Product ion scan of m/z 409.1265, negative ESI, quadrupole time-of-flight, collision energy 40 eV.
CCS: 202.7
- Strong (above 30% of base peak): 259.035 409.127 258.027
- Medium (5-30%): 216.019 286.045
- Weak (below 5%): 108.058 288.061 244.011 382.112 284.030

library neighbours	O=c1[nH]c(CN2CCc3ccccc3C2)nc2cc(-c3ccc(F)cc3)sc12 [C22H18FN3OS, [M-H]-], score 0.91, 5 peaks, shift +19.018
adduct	[M-H]-
neutral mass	410.1325
formula	C20H19FN6OS
smiles	CN(Cc1nc2cc(-c3ccc(F)cc3)sc2c(=O)[nH]1)Cc1nnc2n1CCC2
